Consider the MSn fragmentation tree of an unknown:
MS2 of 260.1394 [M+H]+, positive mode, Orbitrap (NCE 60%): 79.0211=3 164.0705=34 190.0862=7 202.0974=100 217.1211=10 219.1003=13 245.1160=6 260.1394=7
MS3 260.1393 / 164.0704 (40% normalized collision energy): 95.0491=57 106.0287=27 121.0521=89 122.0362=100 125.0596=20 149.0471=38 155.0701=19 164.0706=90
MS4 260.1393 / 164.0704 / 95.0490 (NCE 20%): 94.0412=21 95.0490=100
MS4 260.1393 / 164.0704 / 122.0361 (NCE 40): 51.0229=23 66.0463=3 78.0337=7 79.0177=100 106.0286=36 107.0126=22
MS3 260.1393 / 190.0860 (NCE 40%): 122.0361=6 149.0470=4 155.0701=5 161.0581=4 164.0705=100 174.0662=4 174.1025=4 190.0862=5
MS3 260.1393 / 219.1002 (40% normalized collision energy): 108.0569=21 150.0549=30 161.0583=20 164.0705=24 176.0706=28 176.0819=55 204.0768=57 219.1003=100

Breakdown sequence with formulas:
C14H18N3O2+, minus C3H5 gives C11H13N3O2+
formula: C14H17N3O2
smiles: COc1cc(OC)cc(-c2nnc3n2CCCC3)c1
